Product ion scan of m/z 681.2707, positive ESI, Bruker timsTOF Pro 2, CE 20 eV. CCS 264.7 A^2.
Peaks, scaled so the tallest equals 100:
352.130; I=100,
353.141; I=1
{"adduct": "[2M+Na]+", "formula": "C14H23N3O4S", "fragments": "352.130 C14H23N3NaO4S+"}
